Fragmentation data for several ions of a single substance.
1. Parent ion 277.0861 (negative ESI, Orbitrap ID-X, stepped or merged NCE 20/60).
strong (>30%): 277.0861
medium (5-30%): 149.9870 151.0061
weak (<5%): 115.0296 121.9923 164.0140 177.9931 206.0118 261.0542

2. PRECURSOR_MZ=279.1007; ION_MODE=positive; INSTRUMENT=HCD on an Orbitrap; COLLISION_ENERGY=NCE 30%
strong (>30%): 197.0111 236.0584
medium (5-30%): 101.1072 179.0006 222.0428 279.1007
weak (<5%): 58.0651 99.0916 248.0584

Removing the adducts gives 278.0934 from 277.0861 as [M-H]-, 278.0934 from 279.1007 as [M+H]+.
Formula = C13H15ClN4O
Fragments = from the [M+H]+ precursor, 248.0584 C12H11ClN3O+, 236.0584 C11H11ClN3O+, 222.0428 C10H9ClN3O+, 179.0006 C8H4ClN2O+, 101.1072 C5H13N2+
Smiles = CN1CCN(C(=O)c2n[nH]c3ccc(Cl)cc23)CC1
